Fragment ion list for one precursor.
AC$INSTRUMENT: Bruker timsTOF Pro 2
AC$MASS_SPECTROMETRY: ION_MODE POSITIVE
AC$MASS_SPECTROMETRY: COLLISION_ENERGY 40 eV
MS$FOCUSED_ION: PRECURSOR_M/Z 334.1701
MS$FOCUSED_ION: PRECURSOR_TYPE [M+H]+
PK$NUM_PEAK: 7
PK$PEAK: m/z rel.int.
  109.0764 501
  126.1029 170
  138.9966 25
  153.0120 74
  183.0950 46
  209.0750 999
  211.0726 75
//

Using [M+H]+, the arithmetic 334.1701 - 1.0073 gives 333.1628 Da for M.
Even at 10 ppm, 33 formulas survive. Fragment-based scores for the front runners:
C16H23N5OS +1.5 ppm, 100%
C14H28N3O2PS -3.5 ppm, 100%
C12H23N5O6 -6.0 ppm, 96%
Equal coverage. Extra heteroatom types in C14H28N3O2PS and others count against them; C16H23N5OS stands (+1.5 ppm, RDBE 8).
Going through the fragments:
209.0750 C10H13N2OS+, loss of C6H11N3
183.0950 C9H15N2S+, loss of C7H9N3O
153.0120 C6H5N2OS+, loss of C10H19N3
126.1029 C6H12N3+, loss of C10H12N2OS
109.0764 C6H9N2+, loss of C10H15N3OS
Observed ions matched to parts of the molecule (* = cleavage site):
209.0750 *C(=O)Nc1nc2c(s1)CC(CC)CC2
183.0950 *Nc1nc2c(s1)CC(CC)CC2
126.1029 *NCCc1ccn(C)n1
109.0764 *CCc1ccn(C)n1
Conclusion: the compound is c1(CCNC(=O)Nc2nc3c(s2)CC(CC)CC3)ccn(C)n1, formula C16H23N5OS.
